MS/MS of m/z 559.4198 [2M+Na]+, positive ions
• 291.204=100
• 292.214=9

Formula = C15H28N2O2
Rdbe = 3
Instrument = Bruker timsTOF Pro 2
Collision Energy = 60 eV
Ccs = 239.6
